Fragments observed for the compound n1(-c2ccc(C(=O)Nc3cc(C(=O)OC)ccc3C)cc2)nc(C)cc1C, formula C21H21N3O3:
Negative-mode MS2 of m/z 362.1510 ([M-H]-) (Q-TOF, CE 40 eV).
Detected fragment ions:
peaks <- data.frame(m_z = c(131.037, 132.045, 156.070, 171.092, 190.051, 285.127, 302.129, 344.141, 362.152),
  h = c(40, 8, 6, 100, 47, 37, 10, 50, 26))
Ion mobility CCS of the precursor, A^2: 202.6
